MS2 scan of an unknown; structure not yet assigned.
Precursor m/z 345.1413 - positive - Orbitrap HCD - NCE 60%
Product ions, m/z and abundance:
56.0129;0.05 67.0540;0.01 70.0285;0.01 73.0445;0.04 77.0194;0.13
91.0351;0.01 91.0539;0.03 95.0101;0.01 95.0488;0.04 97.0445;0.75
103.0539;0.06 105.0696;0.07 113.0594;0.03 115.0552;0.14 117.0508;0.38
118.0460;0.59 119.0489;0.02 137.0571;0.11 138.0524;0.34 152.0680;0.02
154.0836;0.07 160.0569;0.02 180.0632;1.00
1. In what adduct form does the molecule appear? [M+H]+
2. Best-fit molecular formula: C16H19F3N2O3
3. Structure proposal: O=C(O)C(CNC(=O)N1CCC(C(F)(F)F)CC1)c1ccccc1
